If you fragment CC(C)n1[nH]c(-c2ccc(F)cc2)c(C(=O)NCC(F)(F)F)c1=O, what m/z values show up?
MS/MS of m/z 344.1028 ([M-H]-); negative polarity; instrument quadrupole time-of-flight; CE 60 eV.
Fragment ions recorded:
177.0466[100] (C9H6FN2O-)
119.0297[75]
121.0451[45]
176.0387[39] (C9H5FN2O-)
95.0299[16] (C6H4F-)
189.0464[16]
203.0247[15]
203.0621[10] (C11H8FN2O-)
